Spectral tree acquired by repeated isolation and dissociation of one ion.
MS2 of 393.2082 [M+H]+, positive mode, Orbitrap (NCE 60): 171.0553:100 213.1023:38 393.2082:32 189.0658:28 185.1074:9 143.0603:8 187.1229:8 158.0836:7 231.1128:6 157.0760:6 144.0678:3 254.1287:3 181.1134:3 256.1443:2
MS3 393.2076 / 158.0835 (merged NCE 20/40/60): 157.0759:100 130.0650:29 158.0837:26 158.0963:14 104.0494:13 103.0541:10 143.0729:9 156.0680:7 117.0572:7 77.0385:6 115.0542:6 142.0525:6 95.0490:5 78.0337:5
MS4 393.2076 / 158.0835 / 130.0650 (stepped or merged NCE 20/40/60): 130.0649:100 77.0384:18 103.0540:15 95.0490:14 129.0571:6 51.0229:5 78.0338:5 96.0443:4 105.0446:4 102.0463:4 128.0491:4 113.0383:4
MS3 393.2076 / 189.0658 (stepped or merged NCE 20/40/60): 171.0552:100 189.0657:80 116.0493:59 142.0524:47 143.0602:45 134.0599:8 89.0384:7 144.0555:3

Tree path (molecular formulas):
C23H26FN4O+, minus C13H16FN2O gives C10H10N2+, minus CH2N gives C9H8N+
{"formula": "C23H25FN4O", "smiles": "CCCn1cc(-c2ccncc2)cc1C(=O)N1CCN(c2ccc(F)cc2)CC1", "name": "1-(4-FLUOROPHENYL)-4-[1-PROPYL-4-(PYRIDIN-4-YL)-1H-PYRROLE-2-CARBONYL]PIPERAZINE"}
